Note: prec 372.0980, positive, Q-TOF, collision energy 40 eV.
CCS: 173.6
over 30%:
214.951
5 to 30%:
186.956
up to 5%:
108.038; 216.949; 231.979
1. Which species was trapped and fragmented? [M+H]+
2. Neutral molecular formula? C17H23BrFNO2
3. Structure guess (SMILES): Cc1ccc(F)c(Br)c1C(=O)NCC(C)(C)C1CCOCC1
